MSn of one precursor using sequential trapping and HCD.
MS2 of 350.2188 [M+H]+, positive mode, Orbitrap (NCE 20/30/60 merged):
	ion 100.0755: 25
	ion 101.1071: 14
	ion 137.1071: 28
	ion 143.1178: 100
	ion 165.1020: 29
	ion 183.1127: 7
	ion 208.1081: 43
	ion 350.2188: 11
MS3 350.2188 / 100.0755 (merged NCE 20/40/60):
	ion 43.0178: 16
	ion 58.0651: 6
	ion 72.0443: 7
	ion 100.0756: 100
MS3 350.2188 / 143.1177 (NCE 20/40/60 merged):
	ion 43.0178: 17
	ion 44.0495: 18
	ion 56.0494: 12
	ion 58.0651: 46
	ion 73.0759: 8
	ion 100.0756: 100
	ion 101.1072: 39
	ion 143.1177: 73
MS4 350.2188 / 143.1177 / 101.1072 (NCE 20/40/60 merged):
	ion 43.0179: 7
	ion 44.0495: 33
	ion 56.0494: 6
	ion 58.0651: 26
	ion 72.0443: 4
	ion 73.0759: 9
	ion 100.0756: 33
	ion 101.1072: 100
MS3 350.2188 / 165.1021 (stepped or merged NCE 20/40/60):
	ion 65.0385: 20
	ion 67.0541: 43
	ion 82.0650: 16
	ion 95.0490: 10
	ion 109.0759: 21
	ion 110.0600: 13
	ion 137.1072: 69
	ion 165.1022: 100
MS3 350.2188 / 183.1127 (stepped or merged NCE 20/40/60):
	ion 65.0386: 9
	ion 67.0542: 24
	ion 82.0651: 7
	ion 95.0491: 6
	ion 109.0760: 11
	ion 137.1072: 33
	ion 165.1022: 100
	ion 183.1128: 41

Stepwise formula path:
C17H28N5O3+, minus C12H18N4O2 gives C5H10NO+
C17H28N5O3+, minus C10H13N3O2 gives C7H15N2O+, minus C2H2O gives C5H13N2+
C17H28N5O3+, minus C8H15N3O2 gives C9H13N2O+
C17H28N5O3+, minus C8H13N3O gives C9H15N2O2+
formula	C17H27N5O3
smiles	CCc1n[nH]c(=O)c(CNC(=O)N2CCCN(C(C)=O)CC2)c1CC
